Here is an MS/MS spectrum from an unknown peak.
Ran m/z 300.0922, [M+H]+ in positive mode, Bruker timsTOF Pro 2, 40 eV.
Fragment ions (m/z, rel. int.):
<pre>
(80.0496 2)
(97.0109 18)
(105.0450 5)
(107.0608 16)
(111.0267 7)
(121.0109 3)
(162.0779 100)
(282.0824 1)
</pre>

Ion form [M+H]+; neutral M computed as 300.0922 - 1.0073 = 299.0849.
Taking C14H13N5OS from the 38 candidates at 10 ppm (+2.8 ppm error, RDBE 11).
Reading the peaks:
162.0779 C7H8N5+, loss of C7H6OS
111.0267 C6H7S+, loss of C8H7N5O
97.0109 C5H5S+, loss of C9H9N5O
Substructure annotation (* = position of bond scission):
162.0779 *Nc1nnc(-c2ccccn2)[nH]1
111.0267 *CCc1ccsc1
97.0109 *Cc1ccsc1
Taken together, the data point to N-[5-(pyridin-2-yl)-4H-1,2,4-triazol-3-yl]-3-(thiophen-3-yl)propanamide (C14H13N5OS; c1(CCC(=O)Nc2nnc(-c3ccccn3)[nH]2)ccsc1).
